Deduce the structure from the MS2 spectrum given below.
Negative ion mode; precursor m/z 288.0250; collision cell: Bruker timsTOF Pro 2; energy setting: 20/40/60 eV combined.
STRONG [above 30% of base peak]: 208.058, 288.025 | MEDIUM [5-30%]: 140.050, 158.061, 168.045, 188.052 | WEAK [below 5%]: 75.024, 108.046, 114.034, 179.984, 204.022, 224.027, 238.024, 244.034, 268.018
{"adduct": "[M-H]-", "formula": "C12H10ClF2NO3", "groups": "carboxylic acid, amide, benzene ring, aryl chloride", "smiles": "CC1(C(=O)Nc2ccc(Cl)c(C(=O)O)c2)CC1(F)F"}
